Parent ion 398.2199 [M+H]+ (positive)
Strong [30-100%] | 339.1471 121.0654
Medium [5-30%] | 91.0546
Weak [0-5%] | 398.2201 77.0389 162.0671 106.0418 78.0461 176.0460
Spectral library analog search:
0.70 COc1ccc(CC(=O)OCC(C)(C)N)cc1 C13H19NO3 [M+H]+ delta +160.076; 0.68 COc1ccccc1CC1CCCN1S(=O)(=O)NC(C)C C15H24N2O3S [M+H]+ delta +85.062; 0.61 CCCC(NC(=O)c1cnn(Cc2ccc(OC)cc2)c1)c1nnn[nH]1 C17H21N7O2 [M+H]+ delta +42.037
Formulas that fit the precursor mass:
C11H25F6N9 (-2.7 ppm), C21H27N5O3 (+3.1 ppm), C17H33ClFN3O4 (-4.4 ppm), C16H27F4N5O2 (+6.4 ppm); 56 CHNOPSFCl formulas within 10 ppm
Q: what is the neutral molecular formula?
C21H27N5O3
Identify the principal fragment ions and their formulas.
339.1471 C18H19N4O3+, 121.0654 C8H9O+, 91.0546 C7H7+
Key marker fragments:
91.0546 = benzyl/tropylium, 77.0389 = phenyl
What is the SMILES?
COc1cccc(CN(CCN(C)C)C(=O)c2cnc3c(cnn3C)c2OC)c1
Which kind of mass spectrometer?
Bruker timsTOF Pro 2
Collision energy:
20/40/60 eV combined
Collision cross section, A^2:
197.5
